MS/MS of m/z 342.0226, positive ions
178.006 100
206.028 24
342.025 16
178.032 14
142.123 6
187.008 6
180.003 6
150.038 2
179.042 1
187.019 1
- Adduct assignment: [M+Na]+
- MolecularFormula: C15H13NO3S2
- What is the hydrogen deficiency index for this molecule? 10
- Annotated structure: COc1ccccc1S(=O)Cc1ncc(-c2cccs2)o1
- Which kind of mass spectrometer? Bruker timsTOF Pro 2
- Which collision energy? 20 eV
- CCS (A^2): 177.6
